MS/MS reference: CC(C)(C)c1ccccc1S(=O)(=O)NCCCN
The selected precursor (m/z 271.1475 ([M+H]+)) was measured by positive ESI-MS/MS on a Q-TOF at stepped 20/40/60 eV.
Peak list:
{91.0547, 1000}
{105.0705, 98}
{197.0637, 111} (C10H13O2S+)
{226.0904, 149} (C11H16NO2S+)
{254.1221, 364} (C13H20NO2S+)
{271.1479, 950} (C13H23N2O2S+)
Collision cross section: 167.4
